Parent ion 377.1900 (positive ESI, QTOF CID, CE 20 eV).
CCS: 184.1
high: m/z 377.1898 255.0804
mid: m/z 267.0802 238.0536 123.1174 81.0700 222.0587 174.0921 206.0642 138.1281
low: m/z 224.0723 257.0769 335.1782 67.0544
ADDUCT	[M+H]+
FORMULA	C20H28N2O3S
RDBE	8
SMILES	CC(=O)N1CCCc2ccc(S(=O)(=O)N3CCCC3C3CCCC3)cc21
